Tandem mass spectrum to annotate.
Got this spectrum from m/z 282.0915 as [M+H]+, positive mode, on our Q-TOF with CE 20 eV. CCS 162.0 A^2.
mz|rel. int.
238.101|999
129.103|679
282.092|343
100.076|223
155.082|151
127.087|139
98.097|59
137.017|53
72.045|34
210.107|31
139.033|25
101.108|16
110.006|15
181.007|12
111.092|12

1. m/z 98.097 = C6H12N+
2. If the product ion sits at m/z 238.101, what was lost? CO2
3. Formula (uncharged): C12H15N3O3S
4. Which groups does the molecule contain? amide, thiophene
5. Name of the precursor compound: N,N-diethyl-2-[2-oxo-5-(thiophen-2-yl)-2,3-dihydro-1,3,4-oxadiazol-3-yl]acetamide
6. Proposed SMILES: c1ccsc1-c1nn(CC(=O)N(CC)CC)c(=O)o1
